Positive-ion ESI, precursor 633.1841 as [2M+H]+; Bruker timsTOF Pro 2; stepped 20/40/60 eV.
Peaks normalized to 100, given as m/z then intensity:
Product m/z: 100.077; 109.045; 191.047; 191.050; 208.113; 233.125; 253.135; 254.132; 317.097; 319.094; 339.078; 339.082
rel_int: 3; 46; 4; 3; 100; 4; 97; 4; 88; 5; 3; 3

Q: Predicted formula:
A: C13H17FN2O4S
Q: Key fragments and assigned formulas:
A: 109.045 C7H6F+
Q: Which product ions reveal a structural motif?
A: 109.045 = fluorobenzyl
Q: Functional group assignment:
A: amide, methoxy, sulfonamide, benzene ring, pyrrolidine, aryl fluoride
Q: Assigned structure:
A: COC1CC(C(N)=O)N(S(=O)(=O)Cc2ccc(F)cc2)C1
Q: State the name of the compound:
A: (2S,4S)-1-[(4-fluorophenyl)methanesulfonyl]-4-methoxypyrrolidine-2-carboxamide
